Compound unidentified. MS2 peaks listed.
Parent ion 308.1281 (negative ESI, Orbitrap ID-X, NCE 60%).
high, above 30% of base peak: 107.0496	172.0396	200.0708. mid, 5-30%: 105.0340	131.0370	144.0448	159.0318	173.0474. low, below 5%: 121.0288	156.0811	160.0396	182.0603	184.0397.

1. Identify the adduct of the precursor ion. [M-H]-
2. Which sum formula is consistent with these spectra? C19H19NO3
3. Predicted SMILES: O=c1c(CCCOCc2ccccc2)c(O)[nH]c2ccccc12
